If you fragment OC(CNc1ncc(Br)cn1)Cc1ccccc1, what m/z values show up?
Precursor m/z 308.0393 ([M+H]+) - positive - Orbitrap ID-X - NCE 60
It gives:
mz,intensity
91.054,100
185.966,52
117.070,24
173.966,16
107.048,8
115.054,5
158.955,5
174.950,3
